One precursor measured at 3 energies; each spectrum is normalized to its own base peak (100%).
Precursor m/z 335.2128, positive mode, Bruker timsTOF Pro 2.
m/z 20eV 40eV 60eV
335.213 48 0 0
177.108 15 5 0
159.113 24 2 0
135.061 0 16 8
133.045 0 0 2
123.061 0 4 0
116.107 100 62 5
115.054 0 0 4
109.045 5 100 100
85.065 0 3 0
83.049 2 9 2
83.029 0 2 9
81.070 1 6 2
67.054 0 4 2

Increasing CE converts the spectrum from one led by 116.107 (C6H14NO+) to one led by 109.045 (C7H6F+).
What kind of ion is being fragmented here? [M+H]+. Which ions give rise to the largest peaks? 177.108 C12H14F+, 159.113 C7H15N2O2+, 135.061 C9H8F+, 116.107 C6H14NO+, 109.045 C7H6F+. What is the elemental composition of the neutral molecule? C19H27FN2O2. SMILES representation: C1CC(CN(C)C(=O)NC(c2ccccc2F)C2CCCC2)CO1.
